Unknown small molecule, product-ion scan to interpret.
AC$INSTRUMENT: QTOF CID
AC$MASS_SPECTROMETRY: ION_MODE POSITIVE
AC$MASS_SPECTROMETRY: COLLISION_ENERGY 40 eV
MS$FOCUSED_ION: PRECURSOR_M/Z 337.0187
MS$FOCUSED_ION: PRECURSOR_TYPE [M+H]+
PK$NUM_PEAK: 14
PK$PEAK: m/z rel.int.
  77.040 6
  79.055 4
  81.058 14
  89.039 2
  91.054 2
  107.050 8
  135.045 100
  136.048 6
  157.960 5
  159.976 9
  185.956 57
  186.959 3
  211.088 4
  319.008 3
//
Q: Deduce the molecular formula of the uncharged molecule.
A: C14H13BrN2O3
Q: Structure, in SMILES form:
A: Cn1cc(Br)cc1C(=O)NCc1cccc(C(=O)O)c1
Q: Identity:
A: 3-{[(4-bromo-1-methyl-1H-pyrrol-2-yl)formamido]methyl}benzoic acid
